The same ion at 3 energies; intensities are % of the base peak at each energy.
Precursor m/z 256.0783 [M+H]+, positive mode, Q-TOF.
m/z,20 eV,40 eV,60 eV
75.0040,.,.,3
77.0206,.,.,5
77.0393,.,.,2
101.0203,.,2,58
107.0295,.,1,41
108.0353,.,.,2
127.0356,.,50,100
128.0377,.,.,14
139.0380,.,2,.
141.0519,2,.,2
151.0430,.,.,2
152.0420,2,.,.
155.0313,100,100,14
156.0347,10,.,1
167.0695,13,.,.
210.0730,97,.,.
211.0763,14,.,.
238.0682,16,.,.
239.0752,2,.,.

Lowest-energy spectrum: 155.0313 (C8H5F2O+) on top. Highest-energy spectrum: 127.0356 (C7H5F2+) on top.
Formula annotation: C12H11F2NO3
Tentative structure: Cc1cc(F)c(C(=O)NC2(C(=O)O)CC2)cc1F
